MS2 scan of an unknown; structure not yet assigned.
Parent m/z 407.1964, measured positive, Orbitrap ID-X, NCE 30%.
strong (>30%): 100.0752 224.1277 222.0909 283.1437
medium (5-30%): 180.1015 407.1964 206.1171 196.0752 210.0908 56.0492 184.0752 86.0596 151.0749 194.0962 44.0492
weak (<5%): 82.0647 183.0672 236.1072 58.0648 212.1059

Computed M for [M+H]+: 407.1964 - 1.0073 = 406.1891
Only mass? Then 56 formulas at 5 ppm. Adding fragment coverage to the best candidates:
C24H26N2O4 -0.3 ppm, 100%
C10H29ClFN10O2P +1.5 ppm, 92%
C17H26N8O2S -2.0 ppm, 100%
C18H27N6O3P +2.2 ppm, 100%
C17H23FN8O3 +3.5 ppm, 100%
Result: C24H26N2O4 (-0.3 ppm, RDBE 13). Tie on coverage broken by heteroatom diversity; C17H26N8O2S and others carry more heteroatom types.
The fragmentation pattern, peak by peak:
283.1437 C17H19N2O2+, loss of C7H8O2
224.1277 C12H18NO3+, loss of C12H9NO
222.0909 C15H12NO+, loss of C9H15NO3
206.1171 C12H16NO2+, loss of C12H11NO2
196.0752 C13H10NO+, loss of C11H17NO3
180.1015 C10H14NO2+, loss of C14H13NO2
100.0752 C5H10NO+, loss of C19H17NO3
These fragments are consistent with carvedilol, C24H26N2O4 (COc1ccccc1OCCNCC(O)COc1cccc2[nH]c3ccccc3c12).
What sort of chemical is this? Organoheterocyclic compounds > Indoles and derivatives > Carbazoles
